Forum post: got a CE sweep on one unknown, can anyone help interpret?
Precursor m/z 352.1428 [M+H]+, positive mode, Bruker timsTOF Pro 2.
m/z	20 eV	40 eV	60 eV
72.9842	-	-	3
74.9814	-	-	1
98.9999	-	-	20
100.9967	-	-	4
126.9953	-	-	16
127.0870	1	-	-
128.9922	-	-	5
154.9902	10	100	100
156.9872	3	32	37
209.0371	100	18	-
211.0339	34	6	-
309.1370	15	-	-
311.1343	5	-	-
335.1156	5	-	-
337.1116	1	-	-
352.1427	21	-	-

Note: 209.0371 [C11H10ClO2+] is the top peak at low CE, replaced by 154.9902 [C7H4ClO2+] once the energy is high.
formula	C17H22ClN3O3
smiles	C(=O)(c1ccc(OC2CCC2)cc1Cl)N1CCCN(C(N)=O)CC1
